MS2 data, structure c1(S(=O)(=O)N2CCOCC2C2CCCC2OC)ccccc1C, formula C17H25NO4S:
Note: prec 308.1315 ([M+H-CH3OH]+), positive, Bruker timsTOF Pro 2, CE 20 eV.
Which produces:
**STRONG (30-100%)** 152.108 [C9H14NO+], 153.115 [C9H15NO+], 198.059 [C9H12NO2S+], 240.069 [C11H14NO3S+], 308.132 [C16H22NO3S+]
**MEDIUM (5-30%)** 84.045 [C4H6NO+], 91.055 [C7H7+], 139.022 [C7H7OS+], 155.017 [C7H7O2S+], 168.103 [C9H14NO2+], 226.054 [C10H12NO3S+]
**WEAK (0-5%)** 136.113 [C9H14N+]
